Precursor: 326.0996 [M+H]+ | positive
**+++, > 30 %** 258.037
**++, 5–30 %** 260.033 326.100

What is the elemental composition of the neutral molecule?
C14H19N3O2S2
What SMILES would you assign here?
CCn1c(SC2CCCC2)nc2cc(S(N)(=O)=O)ccc21
Which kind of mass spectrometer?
Bruker timsTOF Pro 2
CE:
20 eV
Collision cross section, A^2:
179.5
